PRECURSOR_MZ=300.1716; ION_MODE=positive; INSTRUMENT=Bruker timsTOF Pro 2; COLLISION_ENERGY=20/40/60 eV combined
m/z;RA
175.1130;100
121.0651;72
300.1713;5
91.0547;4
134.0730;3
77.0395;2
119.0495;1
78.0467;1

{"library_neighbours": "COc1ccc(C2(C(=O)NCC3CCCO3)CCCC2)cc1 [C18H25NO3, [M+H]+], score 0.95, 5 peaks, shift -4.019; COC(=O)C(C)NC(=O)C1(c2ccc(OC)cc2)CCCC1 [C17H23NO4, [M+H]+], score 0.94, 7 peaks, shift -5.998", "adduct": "[M+H]+", "formula": "C17H21N3O2", "fragments": "175.1130 C12H15O+; 134.0730 C7H8N3+; 121.0651 C8H9O+; 91.0547 C7H7+", "smiles": "COc1ccc(C2(C(=O)NCc3cc[nH]n3)CCCC2)cc1"}
